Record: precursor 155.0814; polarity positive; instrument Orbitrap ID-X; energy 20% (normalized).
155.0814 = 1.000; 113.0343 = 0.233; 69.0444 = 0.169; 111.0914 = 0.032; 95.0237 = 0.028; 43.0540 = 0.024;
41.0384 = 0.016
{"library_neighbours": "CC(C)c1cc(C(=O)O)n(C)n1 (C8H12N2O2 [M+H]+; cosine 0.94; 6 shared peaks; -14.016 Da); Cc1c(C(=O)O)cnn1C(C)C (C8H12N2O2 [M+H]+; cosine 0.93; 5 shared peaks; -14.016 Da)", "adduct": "[M+H]+", "candidate_formulas": "C7H10N2O2 (-0.7 ppm)", "formula": "C7H10N2O2", "precursor_ion": "C7H11N2O2+", "smiles": "CC(C)c1[nH]ncc1C(=O)O"}
